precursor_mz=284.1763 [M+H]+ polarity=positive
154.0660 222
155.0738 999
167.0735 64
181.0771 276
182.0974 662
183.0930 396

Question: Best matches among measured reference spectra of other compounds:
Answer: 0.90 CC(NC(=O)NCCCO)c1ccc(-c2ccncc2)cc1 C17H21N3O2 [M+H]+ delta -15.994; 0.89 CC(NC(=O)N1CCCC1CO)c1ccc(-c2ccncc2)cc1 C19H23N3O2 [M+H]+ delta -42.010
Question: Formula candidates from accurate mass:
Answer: C17H21N3O (+2.0 ppm), C14H22FN3O2 (-2.1 ppm), C9H25N5O3S (+4.3 ppm), C11H23F2N3O3 (-6.1 ppm), C12H27FNO3P (-7.9 ppm); 15 CHNOPSFCl formulas within 10 ppm
Question: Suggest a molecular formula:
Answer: C17H21N3O
Question: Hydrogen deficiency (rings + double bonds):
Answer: 9
Question: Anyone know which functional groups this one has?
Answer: urea; benzene ring; pyridine
Question: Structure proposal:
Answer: CC(C)NC(=O)NC(C)c1ccc(-c2ccncc2)cc1
Question: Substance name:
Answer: 3-(propan-2-yl)-1-{1-[4-(pyridin-4-yl)phenyl]ethyl}urea
Question: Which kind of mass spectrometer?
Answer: Bruker timsTOF Pro 2
Question: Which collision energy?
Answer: 60 eV
Question: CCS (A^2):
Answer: 182.0
